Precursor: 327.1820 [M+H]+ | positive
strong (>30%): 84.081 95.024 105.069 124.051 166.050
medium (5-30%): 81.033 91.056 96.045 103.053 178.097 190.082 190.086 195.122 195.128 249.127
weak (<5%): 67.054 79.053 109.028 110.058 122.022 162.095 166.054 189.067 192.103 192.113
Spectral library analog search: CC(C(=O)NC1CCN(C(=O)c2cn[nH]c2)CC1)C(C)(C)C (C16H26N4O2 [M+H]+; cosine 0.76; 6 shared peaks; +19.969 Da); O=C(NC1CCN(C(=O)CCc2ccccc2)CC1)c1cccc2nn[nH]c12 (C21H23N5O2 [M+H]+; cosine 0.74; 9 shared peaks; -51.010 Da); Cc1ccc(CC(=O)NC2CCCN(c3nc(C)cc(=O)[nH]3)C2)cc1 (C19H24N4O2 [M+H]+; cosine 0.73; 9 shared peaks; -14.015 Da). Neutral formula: C18H22N4O2. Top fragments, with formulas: 105.069 C8H9+; 95.024 C4H3N2O+; 84.081 C5H10N+. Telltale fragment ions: 91.056 = benzyl/tropylium; 84.081 = tetrahydropyridinium (piperidine type). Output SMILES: O=C(CCc1ccccc1)NC1CCN(C(=O)c2cc[nH]n2)CC1. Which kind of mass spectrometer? Bruker timsTOF Pro 2. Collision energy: 40 eV. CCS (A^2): 177.2.
